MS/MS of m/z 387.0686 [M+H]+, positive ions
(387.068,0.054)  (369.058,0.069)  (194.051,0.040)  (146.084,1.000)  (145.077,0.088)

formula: C18H15ClN4O2S
precursor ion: C18H16ClN4O2S+
rdbe: 13
groups: benzene ring; pyridine; imidazole; aryl chloride
smiles: Cc1cccn2cc(CS(=O)Cc3noc(-c4ccc(Cl)cc4)n3)nc12
name: 5-(4-chlorophenyl)-3-[({8-methylimidazo[1,2-a]pyridin-2-yl}methanesulfinyl)methyl]-1,2,4-oxadiazole
instrument: Bruker timsTOF Pro 2
collision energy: 20 eV
ccs: 184.3
